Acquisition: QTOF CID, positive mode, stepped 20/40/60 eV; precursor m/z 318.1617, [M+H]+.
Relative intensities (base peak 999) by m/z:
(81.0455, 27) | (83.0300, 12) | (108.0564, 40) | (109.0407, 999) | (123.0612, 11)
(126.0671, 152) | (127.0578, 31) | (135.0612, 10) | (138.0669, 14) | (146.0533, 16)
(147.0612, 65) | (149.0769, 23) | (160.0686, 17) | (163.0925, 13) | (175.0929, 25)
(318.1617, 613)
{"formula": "C17H20FN3O2", "smiles": "c1c(C(=O)NCC2(c3ccc(F)cc3)CCOCC2)ncn1C"}
